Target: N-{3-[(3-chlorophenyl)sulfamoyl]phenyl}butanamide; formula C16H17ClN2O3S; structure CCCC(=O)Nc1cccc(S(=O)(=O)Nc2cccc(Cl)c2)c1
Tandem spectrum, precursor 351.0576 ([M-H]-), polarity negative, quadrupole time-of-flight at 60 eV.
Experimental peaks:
90.035|1.000 "C6H4N-", 161.085|0.724, 126.011|0.508 "C6H5ClN-", 91.043|0.261 "C6H5N-", 125.005|0.203, 118.030|0.189 "C7H4NO-", 162.084|0.039, 280.005|0.024
